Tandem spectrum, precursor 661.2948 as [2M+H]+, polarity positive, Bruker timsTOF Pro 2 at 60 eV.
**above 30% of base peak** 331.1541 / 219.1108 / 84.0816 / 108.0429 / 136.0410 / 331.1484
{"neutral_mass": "330.1440", "formula": "C15H18N6O3", "rdbe": "10", "groups": "amide; pyridine; piperidine", "smiles": "NC(=O)c1ncn(C2CCCN(C(=O)Cc3cncc(O)c3)C2)n1", "name": "1-{1-[2-(5-hydroxypyridin-3-yl)acetyl]piperidin-3-yl}-1H-1,2,4-triazole-3-carboxamide"}
